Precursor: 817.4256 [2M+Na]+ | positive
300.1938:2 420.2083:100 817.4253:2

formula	C20H29F2N3O3
precursor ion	C40H58F4N6NaO6+
name	2-[3-(tert-butoxy)spiro[3.3]heptan-1-yl]-N-{1-[5-(difluoromethyl)-1,2,4-oxadiazol-3-yl]cyclobutyl}acetamide
smiles	CC(C)(C)OC1CC(CC(=O)NC2(c3noc(C(F)F)n3)CCC2)C12CCC2
instrument	Bruker timsTOF Pro 2
collision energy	stepped 20/40/60 eV
ccs	286.7
